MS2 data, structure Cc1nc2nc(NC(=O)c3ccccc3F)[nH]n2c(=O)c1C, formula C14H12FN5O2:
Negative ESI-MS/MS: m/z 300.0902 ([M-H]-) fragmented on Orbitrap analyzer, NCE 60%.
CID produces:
41.0140 [8]
41.9980 [10] CNO-
66.0092 [12]
108.0561 [7]
133.0512 [7] C6H5N4-
136.0509 [13]
145.0399 [5]
160.0508 [12]
163.0305 [5]
170.0352 [22]
185.0460 [66]
199.0492 [4]
200.0568 [40]
204.0517 [42] C8H6N5O2-
210.0664 [10]
224.0569 [6]
226.0360 [8]
238.0721 [14] C12H8N5O-
252.0876 [18] C13H10N5O-
280.0829 [100] C14H10N5O2-
